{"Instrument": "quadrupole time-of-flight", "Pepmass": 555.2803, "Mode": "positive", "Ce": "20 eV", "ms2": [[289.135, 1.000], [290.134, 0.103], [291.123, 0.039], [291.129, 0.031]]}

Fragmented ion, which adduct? [2M+Na]+
Neutral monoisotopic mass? 266.1453
Candidate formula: C14H22N2OS
